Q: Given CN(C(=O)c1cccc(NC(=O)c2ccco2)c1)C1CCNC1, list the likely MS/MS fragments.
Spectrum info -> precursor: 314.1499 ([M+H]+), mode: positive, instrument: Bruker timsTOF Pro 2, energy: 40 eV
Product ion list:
{"peakList": [[214.0504,1000,"C12H8NO3+"],[186.0558,396,"C11H8NO2+"],[158.0608,246,"C10H8NO+"],[130.0661,219,"C9H8N+"],[95.0137,121,"C5H3O2+"],[115.0553,47],[168.0462,42,"C11H6NO+"]]}
Collision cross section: 183.1
